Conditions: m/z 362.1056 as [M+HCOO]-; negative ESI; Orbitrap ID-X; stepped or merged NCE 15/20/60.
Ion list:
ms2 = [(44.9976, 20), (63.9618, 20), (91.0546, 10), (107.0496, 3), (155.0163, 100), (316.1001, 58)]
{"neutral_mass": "317.1086", "candidate_formulas": "C14H17F2NO5 (-0.3 ppm), C12H26Cl2NO2P (-1.3 ppm), C17H19NO3S (-3.7 ppm), C10H24NO6PS (+3.8 ppm), C8H21FN5O3PS (-4.0 ppm); 26 CHNOPSFCl formulas within 5 ppm", "formula": "C17H19NO3S", "precursor_ion": "C18H20NO5S-", "fragments": "316.1001 C17H18NO3S-, 155.0163 C7H7O2S-, 91.0546 C7H7-, 63.9618 O2S-", "groups": "amide, sulfone, benzene ring", "smiles": "Cc1ccc(S(=O)(=O)CCCC(=O)Nc2ccccc2)cc1", "name": "N-phenyl-4-tosylbutanamide"}
